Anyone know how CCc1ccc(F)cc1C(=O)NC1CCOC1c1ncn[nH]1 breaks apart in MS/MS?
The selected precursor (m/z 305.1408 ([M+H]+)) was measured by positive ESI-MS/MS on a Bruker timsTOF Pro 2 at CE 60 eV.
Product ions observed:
77.039	54	C6H5+
83.029	2
95.030	3	C6H4F+
97.045	6	C6H6F+
101.039	3	C8H5+
102.047	5
103.055	100
109.045	38	C7H6F+
121.045	3	C8H6F+
123.062	16	C8H8F+
133.046	57	C9H6F+
151.056	13	C9H8FO+
